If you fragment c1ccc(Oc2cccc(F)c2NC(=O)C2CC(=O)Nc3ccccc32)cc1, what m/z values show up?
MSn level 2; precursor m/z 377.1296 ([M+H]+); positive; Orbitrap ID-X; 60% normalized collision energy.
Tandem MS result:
# Abundant, 30-100%
146.0606
# Less abundant, 5-30%
111.0482 [C6H6FN+], 128.0499 [C9H6N+]
# Low abundance, 0-5%
118.0655 [C8H8N+]
